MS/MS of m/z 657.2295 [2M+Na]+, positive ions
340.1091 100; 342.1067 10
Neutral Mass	317.1198
Formula	C16H19N3O2S
Fragments	340.1091 C16H19N3NaO2S+
Instrument	Bruker timsTOF Pro 2
Collision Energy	40 eV
Ccs	249.0
